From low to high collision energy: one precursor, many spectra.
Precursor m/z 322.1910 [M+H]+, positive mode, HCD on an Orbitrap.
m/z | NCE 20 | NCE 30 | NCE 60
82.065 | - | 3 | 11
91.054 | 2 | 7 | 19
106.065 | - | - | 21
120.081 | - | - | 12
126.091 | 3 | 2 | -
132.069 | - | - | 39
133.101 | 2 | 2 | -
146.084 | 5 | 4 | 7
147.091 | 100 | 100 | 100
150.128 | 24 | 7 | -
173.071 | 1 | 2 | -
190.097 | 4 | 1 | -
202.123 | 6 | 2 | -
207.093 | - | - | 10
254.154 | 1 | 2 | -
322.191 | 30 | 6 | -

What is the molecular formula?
C20H23N3O
Write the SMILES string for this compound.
CC(CCc1ccccc1)NC(=O)Nc1cn(C)c2ccccc12
